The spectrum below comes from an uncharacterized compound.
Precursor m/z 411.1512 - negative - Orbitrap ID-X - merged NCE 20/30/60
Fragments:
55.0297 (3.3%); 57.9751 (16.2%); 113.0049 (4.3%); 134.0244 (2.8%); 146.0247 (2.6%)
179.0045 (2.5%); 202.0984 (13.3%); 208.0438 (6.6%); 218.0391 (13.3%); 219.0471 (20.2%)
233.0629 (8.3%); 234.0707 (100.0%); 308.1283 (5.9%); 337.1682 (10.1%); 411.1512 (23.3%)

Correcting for [M-H]-, the parent compound comes out at 411.1512 + 1.0073 = 412.1585 Da.
Elemental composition C21H24N4O3S (+3.8 ppm, RDBE 12), picked from 76 formulas within 5 ppm.
Key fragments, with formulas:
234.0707 C11H12N3OS-, loss of C10H11NO2
219.0471 C10H9N3OS-, loss of C11H14NO2
218.0391 C10H8N3OS-, loss of C11H15NO2
208.0438 C10H10NO2S-, loss of C11H13N3O
202.0984 C11H12N3O-, loss of C10H11NO2S
113.0049 C3H3N3S-, loss of C18H20NO3
57.9751 CNS-, loss of C20H23N3O3
Substructures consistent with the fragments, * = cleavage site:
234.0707 *Sc1nnc(Cc2ccc(OC)cc2)n1C
208.0438 *SCC(=O)Nc1ccc(OCC)cc1
202.0984 *c1nnc(Cc2ccc(OC)cc2)n1C
113.0049 *Sc1nnc(*)n1C
The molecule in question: N-(4-ethoxyphenyl)-2-{[5-(4-methoxybenzyl)-4-methyl-4H-1,2,4-triazol-3-yl]sulfanyl}acetamide (C21H24N4O3S), SMILES CCOc1ccc(NC(=O)CSc2nnc(Cc3ccc(OC)cc3)n2C)cc1.
